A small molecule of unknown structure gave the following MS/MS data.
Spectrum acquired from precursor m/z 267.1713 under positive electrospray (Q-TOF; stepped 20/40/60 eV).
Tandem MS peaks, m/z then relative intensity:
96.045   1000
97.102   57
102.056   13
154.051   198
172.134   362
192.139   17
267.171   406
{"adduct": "[M+H]+", "neutral_mass": "266.1630", "precursor_ion": "C14H23N2O3+", "fragments": "172.134 C9H18NO2+; 154.051 C7H8NO3+; 96.045 C5H6NO+", "formula": "C14H22N2O3", "rdbe": "5", "groups": "amide; pyrrolidine", "smiles": "Cc1cnc(COCC(=O)N2C(C)CCC2(C)C)o1", "name": "2-[(5-methyl-1,3-oxazol-2-yl)methoxy]-1-(2,2,5-trimethylpyrrolidin-1-yl)ethan-1-one"}
